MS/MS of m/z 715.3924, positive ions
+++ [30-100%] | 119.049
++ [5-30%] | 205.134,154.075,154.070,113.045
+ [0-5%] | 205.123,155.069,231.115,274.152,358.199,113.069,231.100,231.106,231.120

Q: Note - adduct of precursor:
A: [2M+H]+
Q: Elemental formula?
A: C17H23N7O2
Q: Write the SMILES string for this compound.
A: Cc1ccc(C(=O)N2CCN(C(=O)NC(C)c3nnnn3C)CC2)cc1
Q: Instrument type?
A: Bruker timsTOF Pro 2
Q: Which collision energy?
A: 60 eV
Q: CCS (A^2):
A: 256.3
